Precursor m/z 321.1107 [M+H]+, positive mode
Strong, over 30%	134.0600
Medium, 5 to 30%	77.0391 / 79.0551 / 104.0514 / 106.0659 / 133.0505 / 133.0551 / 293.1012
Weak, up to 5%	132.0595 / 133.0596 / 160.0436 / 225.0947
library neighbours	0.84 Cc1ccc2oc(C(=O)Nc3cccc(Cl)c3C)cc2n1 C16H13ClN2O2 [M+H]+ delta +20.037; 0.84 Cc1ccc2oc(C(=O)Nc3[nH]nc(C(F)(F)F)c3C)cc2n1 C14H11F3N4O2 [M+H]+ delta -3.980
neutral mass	320.1022
formula	C16H12N6O2
fragments	106.0659 C7H8N+; 79.0551 C6H7+; 77.0391 C6H5+
name	5-methyl-N-[4-(1H-1,2,3,4-tetrazol-1-yl)phenyl]furo[3,2-b]pyridine-2-carboxamide
smiles	N(C(=O)c1cc2nc(C)ccc2o1)c1ccc(-n2cnnn2)cc1
instrument	Bruker timsTOF Pro 2
collision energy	40 eV
ccs	187.1
